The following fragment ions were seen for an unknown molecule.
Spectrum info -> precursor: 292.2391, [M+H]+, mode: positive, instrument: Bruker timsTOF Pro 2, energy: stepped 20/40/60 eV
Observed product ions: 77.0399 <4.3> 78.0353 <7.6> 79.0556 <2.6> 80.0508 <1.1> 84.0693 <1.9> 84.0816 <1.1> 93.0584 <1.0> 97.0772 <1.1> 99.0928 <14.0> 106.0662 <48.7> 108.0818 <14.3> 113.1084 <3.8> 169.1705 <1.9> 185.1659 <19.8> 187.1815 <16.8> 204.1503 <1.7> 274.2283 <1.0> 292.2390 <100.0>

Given [M+H]+, one obtains M = 292.2391 - 1.0073 = 291.2318 Da.
A 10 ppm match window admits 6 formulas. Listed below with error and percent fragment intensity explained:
C14H30FN3O2 -1.3 ppm, 53%
C17H29N3O +2.6 ppm, 100%
C10H26FN9 +7.9 ppm, 44%
C14H33N3OS -9.0 ppm, 42%
C17H29N3O (+2.6 ppm, RDBE 5) gives the best fit to the product ions.
Key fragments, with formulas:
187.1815 C10H23N2O+, loss of C7H7N
185.1659 C10H21N2O+, loss of C7H9N
108.0818 C7H10N+, loss of C10H20N2O
106.0662 C7H8N+, loss of C10H22N2O
99.0928 C5H11N2+, loss of C12H19NO
78.0353 C5H4N+, loss of C12H26N2O
77.0399 C6H5+, loss of C11H25N3O
Fragment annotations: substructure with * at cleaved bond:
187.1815 *N1CCN(CC(O)C(C)(C)C)CC1
185.1659 *N1CCN(CC(O)C(C)(C)C)CC1
108.0818 *C(C)c1cccnc1
106.0662 *C(C)c1cccnc1
So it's CC(c1cccnc1)N1CCN(CC(O)C(C)(C)C)CC1, which fits C17H29N3O.
